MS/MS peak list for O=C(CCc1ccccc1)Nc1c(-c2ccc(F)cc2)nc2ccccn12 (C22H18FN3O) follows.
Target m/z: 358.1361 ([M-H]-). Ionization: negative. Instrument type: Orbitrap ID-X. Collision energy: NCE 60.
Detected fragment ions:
41.9980: 12 = CNO-, 93.0453: 7, 95.0302: 6 = C6H4F-, 103.0298: 14, 115.0551: 7 = C9H7-, 120.0251: 8, 209.0517: 9 = C13H6FN2-, 211.0678: 27 = C13H8FN2-, 224.0635: 7 = C13H7FN3-, 225.0707: 62, 226.0786: 100 = C13H9FN3-, 236.0630: 20 = C14H7FN3-, 252.0583: 21 = C14H7FN3O-, 266.0739: 33 = C15H9FN3O-, 358.1371: 6 = C22H17FN3O-
